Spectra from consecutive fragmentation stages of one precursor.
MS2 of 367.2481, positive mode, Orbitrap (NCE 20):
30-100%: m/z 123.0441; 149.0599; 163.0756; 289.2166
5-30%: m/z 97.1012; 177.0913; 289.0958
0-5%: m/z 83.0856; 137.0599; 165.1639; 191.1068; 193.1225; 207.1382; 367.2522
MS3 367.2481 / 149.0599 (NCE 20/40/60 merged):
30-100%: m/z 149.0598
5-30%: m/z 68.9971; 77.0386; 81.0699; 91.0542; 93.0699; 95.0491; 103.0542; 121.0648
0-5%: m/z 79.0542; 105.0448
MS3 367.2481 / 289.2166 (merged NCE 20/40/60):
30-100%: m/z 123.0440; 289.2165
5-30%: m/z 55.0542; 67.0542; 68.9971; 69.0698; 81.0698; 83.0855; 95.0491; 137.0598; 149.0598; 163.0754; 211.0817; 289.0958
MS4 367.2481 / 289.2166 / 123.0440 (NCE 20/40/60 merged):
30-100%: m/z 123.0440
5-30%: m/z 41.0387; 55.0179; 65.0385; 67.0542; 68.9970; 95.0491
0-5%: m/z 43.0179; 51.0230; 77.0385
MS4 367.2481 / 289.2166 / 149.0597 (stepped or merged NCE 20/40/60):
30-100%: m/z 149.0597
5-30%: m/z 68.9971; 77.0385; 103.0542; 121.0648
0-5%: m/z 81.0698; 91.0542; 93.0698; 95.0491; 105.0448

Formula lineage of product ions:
C21H35O5+, minus C12H26O3 gives C9H9O2+
C21H35O5+, minus C2H6O3 gives C19H29O2+, minus C12H22 gives C7H7O2+
C21H35O5+, minus C2H6O3 gives C19H29O2+, minus C10H20 gives C9H9O2+
{"adduct": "[M+H]+", "formula": "C21H34O5", "smiles": "CC(=O)OC(CCCCCCCCCC(C)O)Cc1cc(O)cc(O)c1"}
